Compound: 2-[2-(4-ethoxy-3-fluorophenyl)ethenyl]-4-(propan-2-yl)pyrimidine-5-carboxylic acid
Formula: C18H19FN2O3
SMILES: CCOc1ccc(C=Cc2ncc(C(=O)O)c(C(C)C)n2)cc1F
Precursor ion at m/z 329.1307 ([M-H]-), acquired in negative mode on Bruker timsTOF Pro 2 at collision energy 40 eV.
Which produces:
s (> 30 %): 207.0567 227.0637 228.0706 257.1109
m (5–30 %): 162.0354 214.0555 241.0788 255.0940
w (≤ 5 %): 161.0280 213.0479 243.0941
